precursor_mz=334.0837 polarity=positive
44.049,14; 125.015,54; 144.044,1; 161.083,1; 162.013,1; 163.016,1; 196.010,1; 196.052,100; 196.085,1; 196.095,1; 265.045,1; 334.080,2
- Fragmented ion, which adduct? [M+H]+
- Neutral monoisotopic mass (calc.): 333.0768
- Candidate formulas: C17H16ClNO4 (-1.1 ppm), C12H25Cl2NOS2 (+2.9 ppm), C14H17ClFNO5 (-4.5 ppm); 39 CHNOPSFCl formulas within 5 ppm
- Proposed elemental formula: C17H16ClNO4
- What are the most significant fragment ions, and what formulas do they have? 196.052 C10H11ClNO+, 125.015 C7H6Cl+, 44.049 C2H6N+
- Fingerprint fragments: 125.015 = chlorobenzyl
- Structural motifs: amide; benzene ring; aryl chloride
- Report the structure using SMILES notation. O=C(Cc1ccc(Cl)cc1)NCCOc1ccc2c(c1)OCO2
- Instrument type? Orbitrap ID-X
- Collision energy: stepped or merged NCE 15/20/60
